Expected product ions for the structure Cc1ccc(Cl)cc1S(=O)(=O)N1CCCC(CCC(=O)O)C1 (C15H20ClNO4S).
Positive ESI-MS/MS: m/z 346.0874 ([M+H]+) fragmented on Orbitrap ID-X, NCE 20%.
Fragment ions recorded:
major, 30-100%: 328.0767 [C15H19ClNO3S+] 284.0508 [C13H15ClNO2S+]
moderate, 5-30%: 188.9772 [C7H6ClO2S+] 346.0872 [C15H21ClNO4S+] 123.0802 [C8H11O+] 143.0260
